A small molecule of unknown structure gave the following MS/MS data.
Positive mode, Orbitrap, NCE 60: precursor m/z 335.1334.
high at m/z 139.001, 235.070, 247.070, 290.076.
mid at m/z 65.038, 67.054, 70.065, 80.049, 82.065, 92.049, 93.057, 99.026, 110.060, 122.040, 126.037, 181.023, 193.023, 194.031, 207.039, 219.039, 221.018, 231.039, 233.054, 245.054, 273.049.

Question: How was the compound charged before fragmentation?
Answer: [M+H]+
Question: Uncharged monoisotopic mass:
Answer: 334.1264
Question: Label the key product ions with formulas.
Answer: 290.076 C14H13FN3OS+, 247.070 C13H12FN2S+, 235.070 C12H12FN2S+
Question: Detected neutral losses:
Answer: C2H7N (dimethylamine or ethylamine) to 290.076
Question: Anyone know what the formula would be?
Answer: C16H19FN4OS
Question: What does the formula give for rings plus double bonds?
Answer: 9
Question: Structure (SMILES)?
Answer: CCNC(=O)N1CCCC(c2nnc(-c3ccccc3F)s2)C1
